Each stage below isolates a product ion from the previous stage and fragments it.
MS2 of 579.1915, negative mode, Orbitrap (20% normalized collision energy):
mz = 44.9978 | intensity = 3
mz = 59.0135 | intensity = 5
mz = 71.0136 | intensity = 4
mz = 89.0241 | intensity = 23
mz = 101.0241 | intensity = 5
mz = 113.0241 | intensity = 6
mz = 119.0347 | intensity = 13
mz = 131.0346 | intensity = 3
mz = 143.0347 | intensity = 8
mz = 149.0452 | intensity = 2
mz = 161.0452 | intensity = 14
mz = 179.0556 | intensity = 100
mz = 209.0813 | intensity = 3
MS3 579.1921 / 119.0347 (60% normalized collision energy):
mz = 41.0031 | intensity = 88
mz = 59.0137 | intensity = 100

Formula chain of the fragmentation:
C24H35O16-, minus C20H28O12 gives C4H7O4-
- Precursor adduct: [M+HCOO]-
- Predicted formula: C23H34O14
- Chemical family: Organic oxygen compounds > Organooxygen compounds > Carbohydrates and carbohydrate conjugates
- Which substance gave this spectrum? Isosyringinoside
- Structural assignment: COc1cc(C=CCOC2OC(CO)C(O)C(O)C2O)cc(OC)c1OC1OC(CO)C(O)C(O)C1O
